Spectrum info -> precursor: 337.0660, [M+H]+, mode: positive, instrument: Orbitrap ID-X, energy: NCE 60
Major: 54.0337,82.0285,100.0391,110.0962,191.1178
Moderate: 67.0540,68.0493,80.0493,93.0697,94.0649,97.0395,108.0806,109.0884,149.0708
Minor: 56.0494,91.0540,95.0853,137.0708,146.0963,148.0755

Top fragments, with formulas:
191.1178 C11H15N2O+; 82.0285 C4H4NO+; 54.0337 C3H4N+
Write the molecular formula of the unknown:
C14H17BrN4O
Which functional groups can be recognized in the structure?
tertiary amine, piperidine, pyrrolidine, pyrazole, aryl bromide
Suggested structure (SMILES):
Brc1cnn(C2CC3CCC(C2)N3Cc2cocn2)c1
